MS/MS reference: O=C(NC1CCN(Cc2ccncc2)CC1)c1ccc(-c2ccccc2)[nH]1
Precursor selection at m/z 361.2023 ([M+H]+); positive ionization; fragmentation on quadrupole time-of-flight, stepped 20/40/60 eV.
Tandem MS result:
strong (>30%): 170.060 [C11H8NO+] 361.203 [C22H25N4O+] 115.054 175.123 [C11H15N2+] 192.150 [C11H18N3+]
medium (5-30%): 218.129 [C12H16N3O+] 92.050 [C6H6N+] 142.065 [C10H8N+] 144.081 [C10H10N+] 80.049 [C5H6N+] 121.076 [C7H9N2+]
weak (<5%): 70.065 [C4H8N+]
CCS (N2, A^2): 195.0
